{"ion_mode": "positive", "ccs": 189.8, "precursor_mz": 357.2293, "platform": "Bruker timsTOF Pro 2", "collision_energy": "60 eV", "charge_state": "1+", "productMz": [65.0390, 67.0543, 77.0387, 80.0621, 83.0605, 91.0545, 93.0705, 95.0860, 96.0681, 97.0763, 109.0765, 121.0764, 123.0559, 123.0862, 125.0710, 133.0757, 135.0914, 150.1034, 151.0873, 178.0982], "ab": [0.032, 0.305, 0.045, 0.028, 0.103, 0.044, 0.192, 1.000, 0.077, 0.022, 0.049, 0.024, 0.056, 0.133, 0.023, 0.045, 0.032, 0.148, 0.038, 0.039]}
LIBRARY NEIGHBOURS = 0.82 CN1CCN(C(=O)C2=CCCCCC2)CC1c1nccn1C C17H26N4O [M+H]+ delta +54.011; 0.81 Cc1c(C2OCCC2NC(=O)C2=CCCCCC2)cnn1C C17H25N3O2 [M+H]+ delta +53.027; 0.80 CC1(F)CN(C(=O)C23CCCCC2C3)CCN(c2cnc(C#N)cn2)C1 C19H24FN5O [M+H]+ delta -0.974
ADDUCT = [M+H]+
FORMULA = C20H28N4O2
SMILES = C1(c2nccn2C)C(NC(=O)C(C)=C2CCCC2)CCC(=O)N1C1CC1
